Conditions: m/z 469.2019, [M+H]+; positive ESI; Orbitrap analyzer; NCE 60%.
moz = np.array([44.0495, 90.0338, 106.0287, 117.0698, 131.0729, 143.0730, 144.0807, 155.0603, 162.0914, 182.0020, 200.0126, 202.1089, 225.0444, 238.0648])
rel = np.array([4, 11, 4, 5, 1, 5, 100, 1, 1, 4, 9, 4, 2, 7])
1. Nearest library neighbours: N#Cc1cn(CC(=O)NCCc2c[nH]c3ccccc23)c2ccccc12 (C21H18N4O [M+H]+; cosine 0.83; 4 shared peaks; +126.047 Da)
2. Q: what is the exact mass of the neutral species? 468.1944
3. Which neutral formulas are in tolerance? C27H29FO6 (-0.4 ppm), C23H28N6O3S (+0.6 ppm), C16H34ClN8O2PS (-1.1 ppm), C18H37ClF3N2O2PS (-1.7 ppm); 127 CHNOPSFCl formulas within 5 ppm
4. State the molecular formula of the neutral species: C23H28N6O3S
5. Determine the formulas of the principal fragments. 238.0648 C10H12N3O2S+, 182.0020 C6H4N3O2S+, 144.0807 C10H10N+, 143.0730 C10H9N+, 44.0495 C2H6N+
6. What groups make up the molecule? amide, sulfonamide, benzene ring, indole
7. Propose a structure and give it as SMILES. c1ccc2c(CCNC(=O)CN(C)S(=O)(=O)c3ccc4c(c3)nnn4C(C)CC)c[nH]c2c1
